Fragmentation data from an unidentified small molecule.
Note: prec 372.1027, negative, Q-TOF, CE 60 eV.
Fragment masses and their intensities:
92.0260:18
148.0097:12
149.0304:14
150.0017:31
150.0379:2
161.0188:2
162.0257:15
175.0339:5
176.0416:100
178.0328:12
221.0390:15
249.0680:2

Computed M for [M-H]-: 372.1027 + 1.0073 = 373.1100
Mass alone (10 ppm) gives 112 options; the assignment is C18H19N3O4S, error +0.9 ppm, RDBE 11.
Here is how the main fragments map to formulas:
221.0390 C10H9N2O2S-, loss of C8H9NO2
176.0416 C9H8N2S-, loss of C9H10NO4
162.0257 C8H6N2S-, loss of C10H12NO4
150.0017 C7H4NOS-, loss of C11H14N2O3
149.0304 C8H7NS-, loss of C10H11N2O4
Interpreted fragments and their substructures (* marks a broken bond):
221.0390 *NC(=O)c1c(NC(*)=O)sc2c1CCCC2
149.0304 *Nc1sc2c(c1*)CCCC2
The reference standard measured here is N-ethyl-2-(2-nitrobenzamido)-4,5,6,7-tetrahydro-1-benzothiophene-3-carboxamide, C18H19N3O4S, CCNC(=O)c1c(NC(=O)c2ccccc2[N+](=O)[O-])sc2c1CCCC2.
